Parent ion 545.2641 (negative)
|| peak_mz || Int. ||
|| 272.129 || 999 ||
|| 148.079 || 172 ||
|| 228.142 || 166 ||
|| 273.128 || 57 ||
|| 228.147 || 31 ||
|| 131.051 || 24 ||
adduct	[2M-H]-
formula	C16H19NO3
fragments	228.142 C15H18NO-, 148.079 C9H10NO-
smiles	O=C(CCc1ccc(C(=O)O)cc1)NCC1CC=CC1
name	4-(2-{[(cyclopent-3-en-1-yl)methyl]carbamoyl}ethyl)benzoic acid
instrument	Bruker timsTOF Pro 2
collision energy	20/40/60 eV combined
ccs	233.1
